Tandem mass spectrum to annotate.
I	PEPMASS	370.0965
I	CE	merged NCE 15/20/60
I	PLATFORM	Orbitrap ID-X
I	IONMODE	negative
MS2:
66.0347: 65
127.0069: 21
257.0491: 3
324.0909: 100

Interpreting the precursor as [M+HCOO]- gives M = 370.0965 - 44.9982, i.e. 325.0983 Da.
We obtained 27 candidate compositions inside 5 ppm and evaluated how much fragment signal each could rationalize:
C15H19NO5S -0.3 ppm, 100%
C18H16ClN3O +0.3 ppm, 100%
C11H15F4N5S -0.4 ppm, 100%
Fragment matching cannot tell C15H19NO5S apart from C18H16ClN3O; the correct formula is C18H16ClN3O (+0.3 ppm, RDBE 12).
Sub-formulas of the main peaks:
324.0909 C18H15ClN3O-, loss of formic acid from the adduct (CH2O2)
257.0491 C14H10ClN2O-, loss of C5H7NO2
127.0069 C5H4ClN2-, loss of C14H13NO3
66.0347 C4H4N-, loss of C15H13ClN2O3
Suggested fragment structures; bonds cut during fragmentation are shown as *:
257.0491 *C(CC(=O)Nc1ccc(Cl)nc1)c1ccccc1
127.0069 *Nc1ccc(Cl)nc1
66.0347 *n1cccc1
The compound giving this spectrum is EiM08-39230, C18H16ClN3O, SMILES O=C(CC(c1ccccc1)n1cccc1)Nc1ccc(Cl)nc1.
